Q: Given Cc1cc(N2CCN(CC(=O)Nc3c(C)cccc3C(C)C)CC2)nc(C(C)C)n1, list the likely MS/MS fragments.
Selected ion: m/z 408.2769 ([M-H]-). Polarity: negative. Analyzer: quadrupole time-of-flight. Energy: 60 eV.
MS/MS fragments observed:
mz,intensity
82.0299,6
108.0558,3
148.1107,6
149.1086,6
150.1039,100
176.1189,19
CCS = 217.7
